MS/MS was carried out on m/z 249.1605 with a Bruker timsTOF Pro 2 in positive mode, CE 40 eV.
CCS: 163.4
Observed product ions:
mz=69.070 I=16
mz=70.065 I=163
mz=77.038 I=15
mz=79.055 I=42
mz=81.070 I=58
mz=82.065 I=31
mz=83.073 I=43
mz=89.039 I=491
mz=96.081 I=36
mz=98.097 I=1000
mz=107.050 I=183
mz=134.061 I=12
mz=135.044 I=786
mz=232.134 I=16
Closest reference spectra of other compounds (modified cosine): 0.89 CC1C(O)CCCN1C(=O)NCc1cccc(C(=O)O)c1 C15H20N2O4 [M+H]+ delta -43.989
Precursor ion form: [M+H]+
Formulas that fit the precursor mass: C7H20N8S (+0.2 ppm), C11H21FN2O3 (-1.6 ppm), C14H20N2O2 (+3.0 ppm), C13H25ClO2 (-4.4 ppm), C9H21ClN6 (+6.5 ppm); 7 CHNOPSFCl formulas within 10 ppm
Elemental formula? C14H20N2O2
Q: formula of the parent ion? C14H21N2O2+
Translate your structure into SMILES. CC1NCCCC1NC(=O)c1cccc(CO)c1
